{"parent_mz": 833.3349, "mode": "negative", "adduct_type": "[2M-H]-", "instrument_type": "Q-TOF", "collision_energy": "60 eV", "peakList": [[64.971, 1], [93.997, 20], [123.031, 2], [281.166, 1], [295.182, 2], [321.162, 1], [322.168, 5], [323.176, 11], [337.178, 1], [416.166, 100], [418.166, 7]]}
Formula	C21H27N3O4S
Name	N,5-dimethyl-4-({1'-methyl-2,3-dihydro-1H-spiro[isoquinoline-4,4'-piperidin]-2-yl}carbonyl)furan-2-sulfonamide
Smiles	C1CN(C)CCC12CN(C(=O)c1cc(S(=O)(=O)NC)oc1C)Cc1ccccc12
